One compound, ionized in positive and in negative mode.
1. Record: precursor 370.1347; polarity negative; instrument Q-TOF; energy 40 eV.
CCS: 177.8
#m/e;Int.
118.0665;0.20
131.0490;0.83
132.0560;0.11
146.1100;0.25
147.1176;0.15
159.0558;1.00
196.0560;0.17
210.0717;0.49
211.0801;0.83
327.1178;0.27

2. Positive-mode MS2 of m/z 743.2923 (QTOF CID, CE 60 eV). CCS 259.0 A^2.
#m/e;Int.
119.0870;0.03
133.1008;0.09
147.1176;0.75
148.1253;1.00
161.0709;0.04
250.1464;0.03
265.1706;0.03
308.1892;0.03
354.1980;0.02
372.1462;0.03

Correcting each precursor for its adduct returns 371.1420 from 370.1347 as [M-H]-; 371.1425 from 743.2923 as [2M+H]+.
Give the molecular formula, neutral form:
C18H21N5O2S
Interpreted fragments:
from the [2M+H]+ precursor, 148.1253 C11H16+; 147.1176 C11H15+; 133.1008 C10H13+
Report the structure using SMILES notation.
Cc1c(C)c(C)c(S(=O)(=O)Nc2cccc(-c3nnn[nH]3)c2)c(C)c1C
